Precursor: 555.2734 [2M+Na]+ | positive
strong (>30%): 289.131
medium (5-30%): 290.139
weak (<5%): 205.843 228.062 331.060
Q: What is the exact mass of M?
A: 266.1431
Q: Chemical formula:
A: C14H19FN2O2
Q: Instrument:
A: Bruker timsTOF Pro 2
Q: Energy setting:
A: stepped 20/40/60 eV
Q: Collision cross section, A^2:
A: 230.3
